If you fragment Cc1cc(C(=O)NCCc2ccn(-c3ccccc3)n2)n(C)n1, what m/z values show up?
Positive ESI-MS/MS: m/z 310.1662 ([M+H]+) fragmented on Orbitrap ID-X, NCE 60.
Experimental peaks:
54.0336 144 C3H4N+
68.0492 32
91.0539 44
123.0550 999 C6H7N2O+
130.0649 35
141.0657 35
144.0806 45
171.0917 128 C11H11N2+
